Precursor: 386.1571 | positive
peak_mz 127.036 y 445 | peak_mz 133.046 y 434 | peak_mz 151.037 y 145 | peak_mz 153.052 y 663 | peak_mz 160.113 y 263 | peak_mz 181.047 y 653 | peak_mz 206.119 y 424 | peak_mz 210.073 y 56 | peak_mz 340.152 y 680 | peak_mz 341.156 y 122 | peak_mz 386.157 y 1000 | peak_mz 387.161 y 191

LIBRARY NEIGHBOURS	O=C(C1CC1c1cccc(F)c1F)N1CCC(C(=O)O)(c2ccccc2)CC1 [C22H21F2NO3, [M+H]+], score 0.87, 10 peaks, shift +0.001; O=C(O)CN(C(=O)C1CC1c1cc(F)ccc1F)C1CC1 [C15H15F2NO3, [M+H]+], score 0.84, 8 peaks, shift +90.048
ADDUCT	[M+H]+
NEUTRAL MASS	385.1489
CANDIDATE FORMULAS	C22H21F2NO3 (+2.3 ppm), C11H24ClN7O6 (+5.6 ppm), C17H19F4N5O (-7.1 ppm), C13H23N9OS2 (+8.1 ppm), C15H26F2NO6P (+8.4 ppm); 93 CHNOPSFCl formulas within 10 ppm
FORMULA	C22H21F2NO3
FRAGMENTS	340.152 C21H20F2NO+; 181.047 C10H7F2O+; 153.052 C9H7F2+
NEUTRAL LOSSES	CH2O2 (formic acid (or H2O + CO)) to 340.152
RDBE	12
SMILES	O=C(C1CC1c1cc(F)ccc1F)N1CCC(C(=O)O)(c2ccccc2)CC1
NAME	1-[2-(2,5-difluorophenyl)cyclopropanecarbonyl]-4-phenylpiperidine-4-carboxylic acid
INSTRUMENT	Bruker timsTOF Pro 2
COLLISION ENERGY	20/40/60 eV combined
CCS	190.7
